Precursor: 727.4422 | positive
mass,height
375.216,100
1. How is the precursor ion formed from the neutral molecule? [2M+Na]+
2. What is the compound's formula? C21H28N4O
3. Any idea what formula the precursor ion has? C42H56N8NaO2+
4. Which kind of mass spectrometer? Bruker timsTOF Pro 2
5. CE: 40 eV
6. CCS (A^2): 271.5
